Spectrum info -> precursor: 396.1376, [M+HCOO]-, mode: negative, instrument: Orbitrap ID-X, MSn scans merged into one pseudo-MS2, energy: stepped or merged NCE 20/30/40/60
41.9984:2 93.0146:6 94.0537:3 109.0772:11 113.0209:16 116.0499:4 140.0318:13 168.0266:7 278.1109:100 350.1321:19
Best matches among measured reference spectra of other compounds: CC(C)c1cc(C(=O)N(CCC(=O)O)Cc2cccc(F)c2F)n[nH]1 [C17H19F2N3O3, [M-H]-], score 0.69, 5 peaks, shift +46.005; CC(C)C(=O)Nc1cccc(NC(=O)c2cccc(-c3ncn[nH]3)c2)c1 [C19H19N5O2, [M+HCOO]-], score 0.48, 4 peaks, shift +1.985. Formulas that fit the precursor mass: C17H19F2N3O3 (-0.1 ppm), C19H23ClFNO2 (-2.1 ppm), C14H26ClN3O3S (+3.0 ppm); 34 CHNOPSFCl formulas within 5 ppm. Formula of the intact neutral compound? C17H19F2N3O3. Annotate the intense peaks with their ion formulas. 350.1321 C17H18F2N3O3-, 278.1109 C14H14F2N3O-, 140.0318 C7H4F2N-, 113.0209 C6H3F2-, 109.0772 C6H9N2-. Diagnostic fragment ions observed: 41.9984 = cyanate. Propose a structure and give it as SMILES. Cc1nn(C)c(C)c1C(=O)N(CCC(=O)O)Cc1ccc(F)c(F)c1.
